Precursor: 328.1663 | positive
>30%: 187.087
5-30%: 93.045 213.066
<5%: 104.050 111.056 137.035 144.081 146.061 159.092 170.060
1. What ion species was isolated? [M+H]+
2. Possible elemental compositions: C9H23FN7O3P (+1.9 ppm), C18H21N3O3 (+2.2 ppm), C11H18FN9O2 (+7.0 ppm), C15H25N3O3S (-8.1 ppm); 36 CHNOPSFCl formulas within 10 ppm
3. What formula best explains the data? C18H21N3O3
4. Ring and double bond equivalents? 10
5. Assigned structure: O=C(Nc1ccnc(Oc2ccccc2)c1)NC1CCC(O)CC1
6. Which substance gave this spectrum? 1-(2-phenoxypyridin-4-yl)-3-[(1r,4r)-4-hydroxycyclohexyl]urea
7. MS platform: Bruker timsTOF Pro 2
8. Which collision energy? 40 eV
9. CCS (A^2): 187.9
